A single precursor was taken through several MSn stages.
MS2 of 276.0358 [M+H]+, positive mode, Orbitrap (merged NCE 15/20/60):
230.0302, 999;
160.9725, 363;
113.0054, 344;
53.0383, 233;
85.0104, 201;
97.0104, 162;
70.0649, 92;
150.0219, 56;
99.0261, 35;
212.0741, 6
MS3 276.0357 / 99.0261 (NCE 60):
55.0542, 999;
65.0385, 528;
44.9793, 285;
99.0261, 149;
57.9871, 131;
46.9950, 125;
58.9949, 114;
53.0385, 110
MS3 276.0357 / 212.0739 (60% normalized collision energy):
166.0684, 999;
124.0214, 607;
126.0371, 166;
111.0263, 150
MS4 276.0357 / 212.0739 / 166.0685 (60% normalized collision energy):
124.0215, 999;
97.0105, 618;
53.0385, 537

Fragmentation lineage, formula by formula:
C10H14NO4S2+, minus C5H7NO4S gives C5H7S+
1. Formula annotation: C10H13NO4S2
2. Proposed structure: Cc1ccc(S(=O)(=O)N2CCCC2C(=O)O)s1
3. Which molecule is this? 1-[(5-methylthiophen-2-yl)sulfonyl]pyrrolidine-2-carboxylic acid
